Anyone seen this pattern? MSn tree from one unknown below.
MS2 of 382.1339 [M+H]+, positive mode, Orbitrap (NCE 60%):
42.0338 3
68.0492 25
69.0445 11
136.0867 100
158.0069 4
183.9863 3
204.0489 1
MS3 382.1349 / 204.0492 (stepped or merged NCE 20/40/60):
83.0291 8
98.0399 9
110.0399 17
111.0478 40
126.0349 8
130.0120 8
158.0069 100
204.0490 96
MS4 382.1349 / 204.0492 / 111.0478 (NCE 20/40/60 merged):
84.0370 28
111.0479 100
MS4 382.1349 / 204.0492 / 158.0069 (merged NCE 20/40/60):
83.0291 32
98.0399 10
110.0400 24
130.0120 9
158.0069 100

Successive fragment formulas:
C16H21FN5O3S+, minus C8H10N4O gives C8H11FNO2S+, minus C2H6O gives C6H5FNOS+
- what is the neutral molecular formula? C16H20FN5O3S
- Write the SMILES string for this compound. CCS(=O)(=O)c1cc(F)ccc1NC(=O)NC1CCCn2nc(C)nc21
